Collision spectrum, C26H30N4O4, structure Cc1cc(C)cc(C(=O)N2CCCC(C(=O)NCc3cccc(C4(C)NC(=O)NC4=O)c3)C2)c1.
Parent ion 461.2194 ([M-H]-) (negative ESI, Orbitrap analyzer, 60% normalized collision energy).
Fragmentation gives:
41.9980:999[CNO-] 98.0606:69[C5H8NO-] 110.0604:38[C6H8NO-] 148.0761:202[C9H10NO-] 158.0604:548[C10H8NO-] 160.0635:62[C9H8N2O-] 174.0916:110[C11H12NO-] 175.0870:213[C10H11N2O-] 188.1074:132[C12H14NO-] 216.1385:409[C14H18NO-] 229.1339:53[C14H17N2O-] 259.1442:97[C15H19N2O2-]
